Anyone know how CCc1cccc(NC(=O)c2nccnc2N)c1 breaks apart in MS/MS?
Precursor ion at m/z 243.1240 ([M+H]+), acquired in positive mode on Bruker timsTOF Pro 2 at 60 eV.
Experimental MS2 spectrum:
94.041 [100%]
77.039 [51%]
103.054 [16%]
67.029 [15%]
79.054 [14%]
106.065 [9%]
93.058 [6%]
208.075 [5%]
209.083 [5%]
168.057 [4%]
144.068 [3%]
145.049 [3%]
141.045 [3%]
156.068 [3%]
182.071 [2%]
210.091 [2%]
